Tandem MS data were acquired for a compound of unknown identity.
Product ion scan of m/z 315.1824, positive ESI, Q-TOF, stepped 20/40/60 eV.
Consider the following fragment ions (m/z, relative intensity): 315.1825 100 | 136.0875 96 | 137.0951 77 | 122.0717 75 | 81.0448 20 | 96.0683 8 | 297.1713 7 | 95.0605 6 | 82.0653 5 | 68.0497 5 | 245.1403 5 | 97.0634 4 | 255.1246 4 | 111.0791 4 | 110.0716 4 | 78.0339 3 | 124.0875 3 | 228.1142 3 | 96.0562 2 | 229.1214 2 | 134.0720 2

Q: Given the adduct [M+H]+, what is the neutral mass? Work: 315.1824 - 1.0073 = 314.1751 Da.
27 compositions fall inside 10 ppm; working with C17H22N4O2 (+2.7 ppm; RDBE 9).
Major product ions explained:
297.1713 C17H21N4O+, loss of water (H2O)
255.1246 C14H15N4O+, loss of C3H8O
245.1403 C13H17N4O+, loss of C4H6O
136.0875 C7H10N3+, loss of C10H13NO2
122.0717 C6H8N3+, loss of C11H15NO2
110.0716 C5H8N3+, loss of C12H15NO2
82.0653 C5H8N+, loss of C12H15N3O2
81.0448 C4H5N2+, loss of C13H18N2O2
68.0497 C4H6N+, loss of C13H17N3O2
Explained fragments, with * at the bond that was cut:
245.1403 *Nc1ccc(OCc2nnc(C3CC3)n2C)cc1
136.0875 *Cc1nnc(C2CC2)n1C
122.0717 *c1nnc(C2CC2)n1C
110.0716 *c1nnc(C2CC2)n1*
What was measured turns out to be CC(C)C(=O)Nc1ccc(OCc2nnc(C3CC3)n2C)cc1, i.e. C17H22N4O2.
